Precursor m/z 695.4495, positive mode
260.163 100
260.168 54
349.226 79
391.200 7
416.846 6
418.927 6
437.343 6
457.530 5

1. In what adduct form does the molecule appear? [2M+H]+
2. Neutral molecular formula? C19H29N3O3
3. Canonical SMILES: CC(NC(=O)C1CCCN1C(=O)C12CC3CC(CC(C3)C1)C2)C(N)=O
4. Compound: 2-{[1-(adamantane-1-carbonyl)pyrrolidin-2-yl]formamido}propanamide
5. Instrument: Bruker timsTOF Pro 2
6. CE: stepped 20/40/60 eV
7. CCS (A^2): 272.5
